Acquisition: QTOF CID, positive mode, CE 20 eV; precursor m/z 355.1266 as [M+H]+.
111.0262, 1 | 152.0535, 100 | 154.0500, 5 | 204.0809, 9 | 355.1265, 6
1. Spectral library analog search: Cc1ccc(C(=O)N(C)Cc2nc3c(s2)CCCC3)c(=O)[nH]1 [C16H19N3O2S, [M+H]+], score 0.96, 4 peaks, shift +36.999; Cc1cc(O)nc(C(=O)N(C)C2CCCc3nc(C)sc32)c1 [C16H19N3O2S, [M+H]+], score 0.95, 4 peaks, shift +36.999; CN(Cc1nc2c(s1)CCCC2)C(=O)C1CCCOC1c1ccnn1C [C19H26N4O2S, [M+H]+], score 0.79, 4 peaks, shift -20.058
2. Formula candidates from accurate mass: C15H22N4O2S2 (+2.6 ppm), C15H22F3O4P (-4.1 ppm), C12H24ClN4O4P (-8.6 ppm), C15H19FN4O3S (+8.8 ppm); 91 CHNOPSFCl formulas within 10 ppm
3. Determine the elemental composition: C15H22N4O2S2
4. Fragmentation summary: 152.0535 C8H10NS+
5. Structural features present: sulfonamide; imidazole; thiazole
6. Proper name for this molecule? N-methyl-N-(2-methyl-4,5,6,7-tetrahydro-1,3-benzothiazol-7-yl)-2-(propan-2-yl)-1H-imidazole-4-sulfonamide
7. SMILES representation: Cc1nc2c(s1)C(N(C)S(=O)(=O)c1c[nH]c(C(C)C)n1)CCC2
